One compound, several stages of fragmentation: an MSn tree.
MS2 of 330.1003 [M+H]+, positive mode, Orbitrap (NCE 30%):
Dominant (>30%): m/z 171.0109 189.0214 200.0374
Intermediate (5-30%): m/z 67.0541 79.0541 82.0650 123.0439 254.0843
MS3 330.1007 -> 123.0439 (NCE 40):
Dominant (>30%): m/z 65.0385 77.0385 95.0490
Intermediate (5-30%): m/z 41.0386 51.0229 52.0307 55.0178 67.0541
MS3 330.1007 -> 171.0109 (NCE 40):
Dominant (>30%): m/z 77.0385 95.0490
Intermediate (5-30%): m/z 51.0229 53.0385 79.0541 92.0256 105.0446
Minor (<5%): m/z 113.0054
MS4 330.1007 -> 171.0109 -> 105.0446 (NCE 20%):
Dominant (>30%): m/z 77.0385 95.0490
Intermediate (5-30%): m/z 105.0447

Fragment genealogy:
C14H20NO6S+ -(C7H13NO4S)-> C7H7O2+
C14H20NO6S+ -(C7H13NO3)-> C7H7O3S+
FORMULA: C14H19NO6S
SMILES: C(=O)(O)COC1CCN(S(=O)(=O)c2ccccc2OC)CC1
